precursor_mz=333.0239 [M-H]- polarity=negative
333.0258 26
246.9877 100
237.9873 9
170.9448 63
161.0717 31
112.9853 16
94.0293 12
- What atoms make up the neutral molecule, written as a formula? C15H15BrN2O2
- Interpreted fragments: 237.9873 C10H9BrNO-, 170.9448 C6H4BrO-, 161.0717 C9H9N2O-
- Tentative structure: CC(C)(Oc1ccc(Br)cc1)C(=O)Nc1cccnc1
- MS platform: Orbitrap ID-X
- Collision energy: NCE 20
